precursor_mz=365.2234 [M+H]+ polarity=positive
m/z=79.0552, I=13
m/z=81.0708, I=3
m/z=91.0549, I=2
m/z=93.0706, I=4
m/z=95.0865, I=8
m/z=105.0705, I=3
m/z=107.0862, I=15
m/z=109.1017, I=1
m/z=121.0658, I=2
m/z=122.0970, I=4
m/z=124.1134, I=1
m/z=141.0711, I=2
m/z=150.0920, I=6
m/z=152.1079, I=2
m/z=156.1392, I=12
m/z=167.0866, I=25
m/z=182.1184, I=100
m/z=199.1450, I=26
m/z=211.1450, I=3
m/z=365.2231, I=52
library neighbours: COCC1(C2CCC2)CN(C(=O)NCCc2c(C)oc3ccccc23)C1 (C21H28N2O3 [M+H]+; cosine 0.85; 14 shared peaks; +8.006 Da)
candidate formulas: C14H30FN6O2P (+2.6 ppm), C23H28N2O2 (+2.9 ppm), C16H33N2O5P (+9.4 ppm); 33 CHNOPSFCl formulas within 10 ppm
formula: C23H28N2O2
fragments: 199.1450 C10H19N2O2+; 182.1184 C10H16NO2+; 167.0866 C13H11+; 156.1392 C9H18NO+; 150.0920 C9H12NO+; 107.0862 C8H11+; 95.0865 C7H11+; 79.0552 C6H7+
groups: methoxy, urea, benzene ring
smiles: COCC1(C2CCC2)CN(C(=O)NC2CC2c2ccc3ccccc3c2)C1
instrument: Bruker timsTOF Pro 2
collision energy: 20 eV
ccs: 199.6
